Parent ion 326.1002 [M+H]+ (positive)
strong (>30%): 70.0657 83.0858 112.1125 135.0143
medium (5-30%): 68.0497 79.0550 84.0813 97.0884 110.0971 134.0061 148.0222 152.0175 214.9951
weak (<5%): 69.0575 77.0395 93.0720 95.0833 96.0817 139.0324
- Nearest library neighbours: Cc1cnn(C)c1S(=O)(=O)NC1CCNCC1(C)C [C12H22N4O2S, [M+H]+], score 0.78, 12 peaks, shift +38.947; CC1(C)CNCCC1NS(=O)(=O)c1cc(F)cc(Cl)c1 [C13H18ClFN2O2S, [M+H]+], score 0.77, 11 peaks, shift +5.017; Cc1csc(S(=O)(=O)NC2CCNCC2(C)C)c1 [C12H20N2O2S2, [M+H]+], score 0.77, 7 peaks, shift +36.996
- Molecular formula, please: C14H19N3O2S2
- Note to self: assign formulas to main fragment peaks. 214.9951 C7H7N2O2S2+; 135.0143 C7H5NS+; 134.0061 C7H4NS+; 112.1125 C7H14N+; 110.0971 C7H12N+; 83.0858 C6H11+; 70.0657 C4H8N+; 68.0497 C4H6N+
- Fingerprint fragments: 84.0813 = tetrahydropyridinium (piperidine type)
- Give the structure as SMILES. CC1(C)CNCCC1NS(=O)(=O)c1cnc2ccsc2c1
- Proposed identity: N-(3,3-dimethylpiperidin-4-yl)thieno[3,2-b]pyridine-6-sulfonamide
- Instrument: Bruker timsTOF Pro 2
- Which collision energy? 60 eV
- CCS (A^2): 177.8
